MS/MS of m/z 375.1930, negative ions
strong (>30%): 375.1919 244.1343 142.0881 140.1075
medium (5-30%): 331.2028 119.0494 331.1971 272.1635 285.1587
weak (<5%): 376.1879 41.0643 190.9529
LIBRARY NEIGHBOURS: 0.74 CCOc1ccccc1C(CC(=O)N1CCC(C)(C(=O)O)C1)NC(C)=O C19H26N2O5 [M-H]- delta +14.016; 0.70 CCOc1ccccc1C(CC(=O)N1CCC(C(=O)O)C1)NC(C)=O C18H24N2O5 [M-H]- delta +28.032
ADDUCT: [M-H]-
CANDIDATE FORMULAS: C11H30FN6O5P (+0.9 ppm), C20H28N2O5 (+1.2 ppm), C16H32F3O4P (+3.3 ppm), C15H29ClN6O3 (+3.5 ppm), C23H30F2S (-8.9 ppm); 62 CHNOPSFCl formulas within 10 ppm
FORMULA: C20H28N2O5
PRECURSOR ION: C20H27N2O5-
FRAGMENTS: 331.2028 C19H27N2O3-, 285.1587 C17H21N2O2-, 272.1635 C17H22NO2-, 244.1343 C15H18NO2-, 142.0881 C7H12NO2-, 140.1075 C8H14NO-, 119.0494 C8H7O-
SMILES: C(=O)(O)C1CCCN(C(=O)CC(NC(C)=O)c2ccccc2OCC)C1C
NAME: rac-(2R,3R)-1-[3-acetamido-3-(2-ethoxyphenyl)propanoyl]-2-methylpiperidine-3-carboxylic acid
INSTRUMENT: Bruker timsTOF Pro 2
COLLISION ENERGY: stepped 20/40/60 eV
CCS: 198.7
